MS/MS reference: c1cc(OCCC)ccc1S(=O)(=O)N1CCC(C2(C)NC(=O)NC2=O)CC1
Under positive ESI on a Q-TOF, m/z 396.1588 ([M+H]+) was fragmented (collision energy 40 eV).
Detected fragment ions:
mz,intensity
79.055,61
82.066,152
91.055,121
93.034,580
105.070,40
107.050,37
109.029,845
111.045,31
115.054,26
121.040,70
135.081,767
137.107,49
151.076,87
153.091,60
156.996,999
163.087,456
180.114,132
189.070,24
196.109,46
199.043,865
Ion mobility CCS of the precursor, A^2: 195.6
